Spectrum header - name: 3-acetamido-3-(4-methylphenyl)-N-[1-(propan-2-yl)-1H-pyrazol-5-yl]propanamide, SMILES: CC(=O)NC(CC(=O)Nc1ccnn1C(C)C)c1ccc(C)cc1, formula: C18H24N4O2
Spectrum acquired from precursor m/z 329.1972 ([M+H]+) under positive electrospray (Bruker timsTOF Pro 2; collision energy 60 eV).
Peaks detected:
82.040 22 C3H4N3+
84.056 35 C3H6N3+
91.055 52 C7H7+
93.071 34 C7H9+
94.041 26 C4H4N3+
110.036 100 C4H4N3O+
115.055 67 C9H7+
117.071 84 C9H9+
119.087 17 C9H11+
120.082 99 C8H10N+
145.066 37 C10H9O+
186.103 16
CCS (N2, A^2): 185.4
